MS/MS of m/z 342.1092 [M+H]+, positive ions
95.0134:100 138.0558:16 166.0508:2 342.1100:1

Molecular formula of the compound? C17H15N3O5. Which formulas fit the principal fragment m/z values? 138.0558 C7H8NO2+; 95.0134 C5H3O2+. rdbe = 12. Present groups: ester; amide; methoxy; benzene ring; furan. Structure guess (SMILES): COC(=O)c1ccc(-c2noc(C(C)NC(=O)c3ccoc3)n2)cc1. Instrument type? Bruker timsTOF Pro 2. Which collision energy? 20/40/60 eV combined. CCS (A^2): 183.6.
